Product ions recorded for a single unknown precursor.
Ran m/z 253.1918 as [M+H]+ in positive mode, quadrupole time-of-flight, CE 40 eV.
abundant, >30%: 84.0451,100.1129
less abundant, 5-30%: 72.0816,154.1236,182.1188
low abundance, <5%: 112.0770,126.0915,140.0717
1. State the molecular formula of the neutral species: C14H24N2O2
2. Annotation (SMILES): CCCN(C(=O)C1CC(=O)N(C(C)C)C1)C1CC1
